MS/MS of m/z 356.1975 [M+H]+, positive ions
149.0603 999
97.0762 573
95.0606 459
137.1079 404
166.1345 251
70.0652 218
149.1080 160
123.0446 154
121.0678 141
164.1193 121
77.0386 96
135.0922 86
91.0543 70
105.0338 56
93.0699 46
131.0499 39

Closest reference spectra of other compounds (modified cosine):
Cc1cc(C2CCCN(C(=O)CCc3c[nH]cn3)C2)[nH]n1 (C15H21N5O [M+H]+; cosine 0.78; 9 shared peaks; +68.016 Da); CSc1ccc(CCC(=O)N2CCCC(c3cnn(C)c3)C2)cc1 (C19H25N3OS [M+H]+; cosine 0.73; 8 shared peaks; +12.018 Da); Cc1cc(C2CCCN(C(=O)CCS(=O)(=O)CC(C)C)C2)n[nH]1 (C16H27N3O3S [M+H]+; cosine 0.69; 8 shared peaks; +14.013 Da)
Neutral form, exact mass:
355.1896
Molecular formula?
C20H25N3O3
Write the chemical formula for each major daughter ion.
149.0603 C9H9O2+; 97.0762 C5H9N2+; 95.0606 C5H7N2+
Anyone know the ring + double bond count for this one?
10
Q: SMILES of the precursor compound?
O1CCOc2ccc(CCC(=O)N3CCCC(c4cc(C)n[nH]4)C3)cc21
MS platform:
Bruker timsTOF Pro 2
Energy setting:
60 eV
CCS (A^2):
174.5
